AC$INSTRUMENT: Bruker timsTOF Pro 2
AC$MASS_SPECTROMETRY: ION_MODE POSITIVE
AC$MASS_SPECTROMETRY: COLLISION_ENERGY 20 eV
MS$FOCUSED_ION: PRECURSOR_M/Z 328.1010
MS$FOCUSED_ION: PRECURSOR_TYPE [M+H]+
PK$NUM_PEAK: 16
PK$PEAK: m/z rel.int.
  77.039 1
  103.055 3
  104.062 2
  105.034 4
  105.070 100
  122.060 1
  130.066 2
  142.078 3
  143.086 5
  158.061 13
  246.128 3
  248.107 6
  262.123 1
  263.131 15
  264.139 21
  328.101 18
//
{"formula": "C18H17NO3S", "smiles": "Cc1ccccc1CS(=O)(=O)Cc1coc(-c2ccccc2)n1"}
